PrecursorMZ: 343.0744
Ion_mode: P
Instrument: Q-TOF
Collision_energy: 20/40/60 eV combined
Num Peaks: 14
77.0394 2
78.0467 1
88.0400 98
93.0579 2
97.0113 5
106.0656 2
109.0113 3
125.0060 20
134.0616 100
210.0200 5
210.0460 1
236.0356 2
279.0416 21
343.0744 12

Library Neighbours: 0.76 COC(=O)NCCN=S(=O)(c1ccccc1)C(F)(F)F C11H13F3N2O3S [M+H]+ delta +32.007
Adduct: [M+H]+
Formula: C12H14F4N2O3S
Rdbe: 5
Name: 2-fluoroethyl N-(2-{[oxo(phenyl)(trifluoromethyl)-lambda6-sulfanylidene]amino}ethyl)carbamate
Smiles: O=C(NCCN=S(=O)(c1ccccc1)C(F)(F)F)OCCF
